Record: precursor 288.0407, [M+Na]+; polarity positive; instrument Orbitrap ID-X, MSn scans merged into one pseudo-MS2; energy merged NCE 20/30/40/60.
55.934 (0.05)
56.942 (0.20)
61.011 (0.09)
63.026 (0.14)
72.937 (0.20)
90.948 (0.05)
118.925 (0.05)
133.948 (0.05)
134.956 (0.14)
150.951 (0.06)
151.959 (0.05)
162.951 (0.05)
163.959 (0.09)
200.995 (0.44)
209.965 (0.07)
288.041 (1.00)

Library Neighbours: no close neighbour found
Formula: C13H12ClNO3
Precursor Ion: C13H12ClNNaO3+
Smiles: CCOC(=O)COc1ccc(Cl)c2cccnc12
